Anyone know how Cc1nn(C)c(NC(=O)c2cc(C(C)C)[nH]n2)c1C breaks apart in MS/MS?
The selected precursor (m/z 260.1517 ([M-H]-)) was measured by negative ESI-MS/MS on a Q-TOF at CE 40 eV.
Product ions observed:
| m/z (Th) | int | ion |
| :-: | :-: | :-: |
| 260.1553 | 2 |  |
| 124.0896 | 4 | C6H10N3- |
| 109.0774 | 100 | C6H9N2- |
| 94.0527 | 8 | C5H6N2- |
| 93.0473 | 11 | C5H5N2- |
| 92.0502 | 4 | C6H6N- |
| 81.0456 | 19 |  |
